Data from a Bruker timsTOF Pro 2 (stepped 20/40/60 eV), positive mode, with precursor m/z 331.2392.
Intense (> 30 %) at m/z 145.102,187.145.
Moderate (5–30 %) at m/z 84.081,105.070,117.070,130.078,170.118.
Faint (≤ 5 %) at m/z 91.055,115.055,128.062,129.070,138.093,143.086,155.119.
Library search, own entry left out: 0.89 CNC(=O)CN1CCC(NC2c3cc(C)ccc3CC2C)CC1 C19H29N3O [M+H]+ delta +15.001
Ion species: [M+H]+
Neutral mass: 330.2307
Assigned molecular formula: C20H30N2O2
For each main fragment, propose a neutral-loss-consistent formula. 187.145 C9H19N2O2+, 145.102 C11H13+, 105.070 C8H9+
Are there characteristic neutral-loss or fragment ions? 91.055 = benzyl/tropylium; 84.081 = tetrahydropyridinium (piperidine type)
Suggested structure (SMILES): COCCC(=O)N1CCC(NC2c3cc(C)ccc3CC2C)CC1
